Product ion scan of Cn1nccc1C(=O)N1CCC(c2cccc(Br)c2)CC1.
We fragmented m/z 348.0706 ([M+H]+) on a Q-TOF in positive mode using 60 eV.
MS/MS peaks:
ABUNDANT [>30%]: 129.070 [C10H9+] 168.965 [C7H6Br+]. LESS ABUNDANT [5-30%]: 109.040 [C5H5N2O+] 116.063 [C9H8+] 127.055 128.063 [C10H8+] 144.094 [C11H12+]. LOW ABUNDANCE [<5%]: 90.048 [C7H6+].
Collision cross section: 183.2
